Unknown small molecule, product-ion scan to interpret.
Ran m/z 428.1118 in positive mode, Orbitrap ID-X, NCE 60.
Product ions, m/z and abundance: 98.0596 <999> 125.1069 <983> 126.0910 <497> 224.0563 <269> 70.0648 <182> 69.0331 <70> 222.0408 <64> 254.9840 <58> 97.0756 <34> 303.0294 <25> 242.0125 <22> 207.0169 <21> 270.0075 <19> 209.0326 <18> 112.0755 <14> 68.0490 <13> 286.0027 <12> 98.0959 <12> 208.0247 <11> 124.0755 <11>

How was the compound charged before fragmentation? [M+H]+
What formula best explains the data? C18H25N3O3S3
Best-matching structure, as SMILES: CC(C)(C)c1csc(-c2csc(S(=O)(=O)NCCCN3CCCC3=O)c2)n1
Compound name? 4-(4-tert-butyl-1,3-thiazol-2-yl)-N-[3-(2-oxopyrrolidin-1-yl)propyl]thiophene-2-sulfonamide
